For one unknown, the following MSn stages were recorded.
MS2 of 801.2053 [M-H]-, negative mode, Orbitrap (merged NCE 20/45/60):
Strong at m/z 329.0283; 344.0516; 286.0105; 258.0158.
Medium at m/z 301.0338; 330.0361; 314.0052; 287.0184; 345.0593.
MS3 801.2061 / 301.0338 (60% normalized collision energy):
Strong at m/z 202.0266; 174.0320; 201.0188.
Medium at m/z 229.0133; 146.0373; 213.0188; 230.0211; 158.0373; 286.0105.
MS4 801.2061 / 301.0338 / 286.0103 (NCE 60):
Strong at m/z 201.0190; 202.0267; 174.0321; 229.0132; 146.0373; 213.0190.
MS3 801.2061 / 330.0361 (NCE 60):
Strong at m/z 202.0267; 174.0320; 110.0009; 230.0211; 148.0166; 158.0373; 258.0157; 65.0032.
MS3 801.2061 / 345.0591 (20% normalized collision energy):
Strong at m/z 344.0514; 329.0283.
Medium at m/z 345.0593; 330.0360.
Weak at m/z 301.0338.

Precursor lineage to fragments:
C34H41O22-, minus C19H32O15 gives C15H9O7-, minus CH3 gives C14H6O7-
C34H41O22-, minus C18H31O14 gives C16H10O8-
C34H41O22-, minus C17H28O14 gives C17H13O8-
Give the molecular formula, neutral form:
C34H42O22
Biosynthetic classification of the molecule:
Shikimates and Phenylpropanoids; Flavonoids; Flavonols
Structure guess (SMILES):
COc1cc(-c2oc3cc(O)c(OC)c(O)c3c(=O)c2OC2OC(COC3OC(CO)C(O)C(O)C3O)C(O)C(O)C2OC2OCC(O)(CO)C2O)ccc1O
What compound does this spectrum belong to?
3-O-[b-D-Apiofuranosyl-(1-2)-[b-D-glucopyranosyl-(
Occurrence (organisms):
Spinacia oleracea
